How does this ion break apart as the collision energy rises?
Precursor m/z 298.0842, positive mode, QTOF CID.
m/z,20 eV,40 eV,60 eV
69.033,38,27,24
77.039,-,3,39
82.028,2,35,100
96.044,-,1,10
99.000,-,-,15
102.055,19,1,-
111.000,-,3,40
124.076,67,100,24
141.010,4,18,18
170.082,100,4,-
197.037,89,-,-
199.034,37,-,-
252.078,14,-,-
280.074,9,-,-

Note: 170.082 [C8H12NO3+] is the top peak at low CE, replaced by 82.028 [C4H4NO+] once the energy is high.
adduct: [M+H]+
fragments: 252.078 C13H15ClNO2+; 197.037 C10H10ClO2+; 170.082 C8H12NO3+; 141.010 C7H6ClO+; 124.076 C7H10NO+; 111.000 C6H4Cl+; 102.055 C4H8NO2+; 99.000 C5H4Cl+
formula: C14H16ClNO4
smiles: C(CCOc1ccccc1Cl)C(=O)NC1(C(=O)O)CC1
